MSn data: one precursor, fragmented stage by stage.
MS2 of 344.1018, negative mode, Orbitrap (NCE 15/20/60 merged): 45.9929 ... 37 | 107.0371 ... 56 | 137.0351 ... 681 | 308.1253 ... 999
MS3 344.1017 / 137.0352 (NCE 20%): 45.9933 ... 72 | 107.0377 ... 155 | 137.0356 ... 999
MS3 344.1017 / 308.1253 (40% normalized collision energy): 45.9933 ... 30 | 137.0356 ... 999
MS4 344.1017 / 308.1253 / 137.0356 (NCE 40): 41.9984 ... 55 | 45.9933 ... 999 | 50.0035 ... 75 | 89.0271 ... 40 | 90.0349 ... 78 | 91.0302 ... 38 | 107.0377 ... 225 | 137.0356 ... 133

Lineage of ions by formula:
C14H19ClN3O5-, minus C8H14ClNO3 gives C6H5N2O2-
C14H19ClN3O5-, minus ClH gives C14H18N3O5-, minus C8H13NO3 gives C6H5N2O2-
1. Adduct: [M+Cl]-
2. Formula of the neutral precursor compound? C14H19N3O5
3. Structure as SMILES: O=C(CCN1CC(O)CC1CO)Nc1ccccc1[N+](=O)[O-]
